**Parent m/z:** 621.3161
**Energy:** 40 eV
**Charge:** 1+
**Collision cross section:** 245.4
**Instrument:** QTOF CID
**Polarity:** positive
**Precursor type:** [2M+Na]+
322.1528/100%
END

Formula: C17H21N3O2
